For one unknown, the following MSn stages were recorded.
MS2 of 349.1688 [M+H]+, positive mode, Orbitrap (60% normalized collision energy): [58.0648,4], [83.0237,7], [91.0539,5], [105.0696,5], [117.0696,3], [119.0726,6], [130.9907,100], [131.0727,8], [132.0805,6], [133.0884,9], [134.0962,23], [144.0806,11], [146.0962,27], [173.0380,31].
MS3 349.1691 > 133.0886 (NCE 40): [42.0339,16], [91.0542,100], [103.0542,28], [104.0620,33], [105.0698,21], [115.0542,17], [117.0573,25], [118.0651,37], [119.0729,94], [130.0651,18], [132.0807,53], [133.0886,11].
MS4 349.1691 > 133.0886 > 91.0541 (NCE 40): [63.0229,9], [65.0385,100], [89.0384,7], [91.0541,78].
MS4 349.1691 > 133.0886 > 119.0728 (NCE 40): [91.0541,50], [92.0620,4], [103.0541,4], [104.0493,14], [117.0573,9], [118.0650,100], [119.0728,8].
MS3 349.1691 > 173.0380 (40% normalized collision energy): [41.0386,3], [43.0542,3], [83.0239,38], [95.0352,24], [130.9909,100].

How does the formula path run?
C17H25N4O2S+ -(C8H14N3O2S)-> C9H11N+ -(C2H4N)-> C7H7+
C17H25N4O2S+ -(C8H14N3O2S)-> C9H11N+ -(CH2)-> C8H9N+
C17H25N4O2S+ -(C11H16N2)-> C6H9N2O2S+
{"formula": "C17H24N4O2S", "smiles": "CC(C)n1cc(S(=O)(=O)N2CCN(C)CC2c2ccccc2)cn1"}
